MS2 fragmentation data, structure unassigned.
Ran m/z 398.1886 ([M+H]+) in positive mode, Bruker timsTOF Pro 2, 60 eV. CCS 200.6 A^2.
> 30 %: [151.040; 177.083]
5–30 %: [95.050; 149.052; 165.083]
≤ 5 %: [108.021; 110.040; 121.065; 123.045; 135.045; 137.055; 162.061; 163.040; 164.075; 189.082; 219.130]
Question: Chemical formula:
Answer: C22H24FN3O3
Question: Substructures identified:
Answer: amide; methoxy; benzene ring; imidazole; aryl fluoride
Question: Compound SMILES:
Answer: COc1ccc(C(=O)NCCc2nc3ccc(F)cc3n2C)c(OCC2CC2)c1
Question: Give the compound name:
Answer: 2-(cyclopropylmethoxy)-N-[2-(6-fluoro-1-methyl-1H-1,3-benzodiazol-2-yl)ethyl]-4-methoxybenzamide
